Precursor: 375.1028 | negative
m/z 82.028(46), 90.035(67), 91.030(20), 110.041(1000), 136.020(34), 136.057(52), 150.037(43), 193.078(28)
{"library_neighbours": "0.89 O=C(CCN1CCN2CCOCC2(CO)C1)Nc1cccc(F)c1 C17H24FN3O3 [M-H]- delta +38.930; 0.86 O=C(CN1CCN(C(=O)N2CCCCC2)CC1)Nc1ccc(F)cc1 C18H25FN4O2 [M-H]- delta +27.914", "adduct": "[M-H]-", "neutral_mass": "376.1102", "formula": "C18H18ClFN4O2", "precursor_ion": "C18H17ClFN4O2-", "smiles": "Fc1ccc(NC(=O)CN2CCN(C(=O)c3ccc(Cl)cn3)CC2)cc1", "name": "2-[4-(5-chloropyridine-2-carbonyl)piperazin-1-yl]-N-(4-fluorophenyl)acetamide", "instrument": "Bruker timsTOF Pro 2", "collision_energy": "60 eV", "ccs": "202.7"}
